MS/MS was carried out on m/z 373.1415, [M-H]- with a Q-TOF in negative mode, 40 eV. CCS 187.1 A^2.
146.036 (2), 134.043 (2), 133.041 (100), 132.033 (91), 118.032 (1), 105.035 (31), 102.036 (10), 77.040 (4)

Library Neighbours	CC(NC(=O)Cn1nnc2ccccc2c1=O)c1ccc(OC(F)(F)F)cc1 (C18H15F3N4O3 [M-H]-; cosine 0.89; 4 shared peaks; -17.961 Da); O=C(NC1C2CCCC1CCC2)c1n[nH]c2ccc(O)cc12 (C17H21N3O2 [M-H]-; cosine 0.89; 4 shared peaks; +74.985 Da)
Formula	C20H18N6O2
Smiles	O=C(Cn1nnc2ccccc2c1=O)NCc1ccccc1Cn1cccn1
